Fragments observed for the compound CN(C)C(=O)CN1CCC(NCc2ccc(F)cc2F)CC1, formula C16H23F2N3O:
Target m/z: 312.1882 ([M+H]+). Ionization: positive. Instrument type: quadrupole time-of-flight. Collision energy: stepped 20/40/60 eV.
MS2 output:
> 30 %	96.081 [C6H10N+] / 169.134 [C9H17N2O+] / 312.189 [C16H24F2N3O+]
5–30 %	127.036 [C7H5F2+] / 196.094 [C11H12F2N+] / 239.137 [C13H17F2N2+]
≤ 5 %	98.097 [C6H12N+] / 115.087 [C5H11N2O+] / 124.076 [C7H10NO+]
